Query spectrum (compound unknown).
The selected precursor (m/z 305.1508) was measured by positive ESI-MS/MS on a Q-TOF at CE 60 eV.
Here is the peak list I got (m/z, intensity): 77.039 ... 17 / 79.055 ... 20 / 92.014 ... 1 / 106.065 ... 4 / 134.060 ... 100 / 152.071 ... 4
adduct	[M+H]+
formula	C16H20N2O4
smiles	C1CCc2cc(C(=O)N3CCCC3C(=O)OCC)ncc2O1
name	ethyl 1-{2H,3H,4H-pyrano[2,3-c]pyridine-6-carbonyl}pyrrolidine-2-carboxylate
